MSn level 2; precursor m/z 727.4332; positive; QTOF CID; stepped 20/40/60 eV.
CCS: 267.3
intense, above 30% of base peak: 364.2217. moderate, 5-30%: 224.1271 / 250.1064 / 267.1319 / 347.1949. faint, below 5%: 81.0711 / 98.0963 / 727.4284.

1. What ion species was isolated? [2M+H]+
2. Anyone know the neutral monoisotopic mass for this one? 363.2134
3. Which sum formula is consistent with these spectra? C17H28F3N3O2
4. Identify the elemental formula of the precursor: C34H57F6N6O4+
5. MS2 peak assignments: 267.1319 C11H18F3N2O2+
6. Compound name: N-[3-(aminomethyl)cyclopentyl]-5-(trifluoromethyl)-9-oxa-2-azaspiro[5.5]undecane-2-carboxamide
7. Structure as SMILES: NCC1CCC(NC(=O)N2CCC(C(F)(F)F)C3(CCOCC3)C2)C1
